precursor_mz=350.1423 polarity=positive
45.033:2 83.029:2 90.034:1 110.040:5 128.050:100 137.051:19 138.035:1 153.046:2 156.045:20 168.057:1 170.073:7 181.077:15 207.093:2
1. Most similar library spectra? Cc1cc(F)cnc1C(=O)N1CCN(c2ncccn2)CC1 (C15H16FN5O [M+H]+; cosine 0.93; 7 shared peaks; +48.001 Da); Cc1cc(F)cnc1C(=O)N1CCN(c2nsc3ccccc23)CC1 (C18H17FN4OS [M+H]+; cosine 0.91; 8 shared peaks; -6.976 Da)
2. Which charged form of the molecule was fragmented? [M+H]+
3. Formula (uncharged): C16H17F2N5O2
4. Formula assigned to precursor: C16H18F2N5O2+
5. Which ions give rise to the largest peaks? 181.077 C9H10FN2O+, 170.073 C7H9FN3O+, 137.051 C7H6FN2+, 110.040 C6H5FN+
6. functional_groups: amide, pyridine, piperazine, pyrimidine, aryl fluoride
7. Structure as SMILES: Cc1cc(C(=O)N2CCN(c3nc(C)c(F)c(=O)[nH]3)CC2)ncc1F
8. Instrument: Orbitrap ID-X
9. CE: NCE 60
